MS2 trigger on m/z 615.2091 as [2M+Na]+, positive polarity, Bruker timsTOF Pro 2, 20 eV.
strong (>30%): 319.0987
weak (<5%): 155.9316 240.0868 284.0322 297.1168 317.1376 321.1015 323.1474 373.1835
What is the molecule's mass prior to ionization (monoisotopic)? 296.1092. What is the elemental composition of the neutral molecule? C15H18ClFN2O. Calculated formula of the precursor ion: C30H36Cl2F2N4NaO2+.
